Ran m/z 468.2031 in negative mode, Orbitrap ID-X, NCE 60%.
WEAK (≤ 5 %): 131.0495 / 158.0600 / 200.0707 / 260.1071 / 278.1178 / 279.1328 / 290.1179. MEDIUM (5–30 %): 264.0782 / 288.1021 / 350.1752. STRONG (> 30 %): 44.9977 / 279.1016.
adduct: [M+HCOO]-
formula: C25H29NO5
rdbe: 12
smiles: COCCCNC(=O)C(C)Oc1cc(C)cc2oc(=O)c(Cc3ccccc3)c(C)c12
